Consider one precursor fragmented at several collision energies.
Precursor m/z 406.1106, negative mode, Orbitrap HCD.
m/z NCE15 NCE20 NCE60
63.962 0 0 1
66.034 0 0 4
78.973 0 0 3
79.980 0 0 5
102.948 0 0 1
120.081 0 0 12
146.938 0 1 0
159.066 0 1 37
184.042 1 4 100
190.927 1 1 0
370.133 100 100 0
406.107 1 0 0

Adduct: [M+Cl]-
Fragments: 370.133 C18H20N5O2S-
Formula: C18H21N5O2S
Smiles: Cc1ccc(C)c(S(=O)(=O)NCCNc2ccc(-n3cccc3)nn2)c1
